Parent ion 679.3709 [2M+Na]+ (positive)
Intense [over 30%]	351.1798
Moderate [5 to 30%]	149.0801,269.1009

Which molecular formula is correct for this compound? C18H24N4O2
Resolved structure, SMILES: Cc1nnc(CNC(=O)c2ccccc2OC2CCCCC2)n1C
Instrument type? Bruker timsTOF Pro 2
CE: stepped 20/40/60 eV
Collision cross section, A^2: 266.1
